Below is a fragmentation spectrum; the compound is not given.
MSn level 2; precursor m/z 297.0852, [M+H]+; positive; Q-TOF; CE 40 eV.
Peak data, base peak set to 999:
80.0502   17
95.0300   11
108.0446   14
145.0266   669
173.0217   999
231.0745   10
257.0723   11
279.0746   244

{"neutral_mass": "296.0773", "precursor_ion": "C14H12F3N2O2+", "fragments": "279.0746 C14H10F3N2O+; 173.0217 C8H4F3O+; 145.0266 C7H4F3+", "neutral_losses": "H2O (water) to 279.0746", "formula": "C14H11F3N2O2", "rdbe": "9", "groups": "amide; benzene ring; pyridine; trifluoromethyl", "smiles": "Cn1cccc(NC(=O)c2ccccc2C(F)(F)F)c1=O"}
